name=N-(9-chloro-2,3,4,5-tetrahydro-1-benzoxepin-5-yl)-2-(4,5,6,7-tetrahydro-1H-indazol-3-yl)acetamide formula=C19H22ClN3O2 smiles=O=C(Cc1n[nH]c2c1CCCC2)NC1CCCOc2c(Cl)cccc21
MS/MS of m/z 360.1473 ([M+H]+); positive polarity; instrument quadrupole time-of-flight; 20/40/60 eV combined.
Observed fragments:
| m/z | rel. int. | ion |
|---|---|---|
| 115.055 | 63 | C9H7+ |
| 117.070 | 134 | C9H9+ |
| 125.016 | 222 | C7H6Cl+ |
| 131.050 | 154 | C9H7O+ |
| 135.092 | 858 | C8H11N2+ |
| 141.011 | 103 | C7H6ClO+ |
| 145.065 | 313 | C10H9O+ |
| 146.073 | 608 |  |
| 163.087 | 282 | C9H11N2O+ |
| 180.114 | 999 | C9H14N3O+ |
| 181.042 | 703 | C10H10ClO+ |
| 360.148 | 226 | C19H23ClN3O2+ |
Collision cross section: 193.1
